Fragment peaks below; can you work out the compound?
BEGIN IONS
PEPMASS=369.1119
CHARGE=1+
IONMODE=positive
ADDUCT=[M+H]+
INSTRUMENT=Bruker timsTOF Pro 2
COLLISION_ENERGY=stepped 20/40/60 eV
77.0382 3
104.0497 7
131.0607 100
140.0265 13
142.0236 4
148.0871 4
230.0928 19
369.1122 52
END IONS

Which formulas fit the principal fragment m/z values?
230.0928 C12H12N3O2+; 148.0871 C8H10N3+; 140.0265 C7H7ClN+; 131.0607 C8H7N2+; 104.0497 C7H6N+; 77.0382 C6H5+
m/z 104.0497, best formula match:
C7H6N+
What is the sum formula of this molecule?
C19H17ClN4O2
Which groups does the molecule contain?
amide; lactam; benzene ring; imidazole; aryl chloride
Name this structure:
N-[(1H-1,3-benzodiazol-2-yl)methyl]-1-(4-chlorophenyl)-5-oxopyrrolidine-3-carboxamide
Connectivity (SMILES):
O=C(NCc1nc2ccccc2[nH]1)C1CC(=O)N(c2ccc(Cl)cc2)C1
